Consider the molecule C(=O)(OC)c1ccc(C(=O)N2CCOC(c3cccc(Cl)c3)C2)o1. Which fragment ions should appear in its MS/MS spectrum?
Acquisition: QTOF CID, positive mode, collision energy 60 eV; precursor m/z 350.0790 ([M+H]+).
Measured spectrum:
large [> 30 %]: 153.019 [C7H5O4+]. medium [5–30 %]: 95.013 [C5H3O2+] / 125.022 [C6H5O3+] / 130.066 [C9H8N+] / 140.062 / 149.016 [C9H6Cl+] / 175.032.
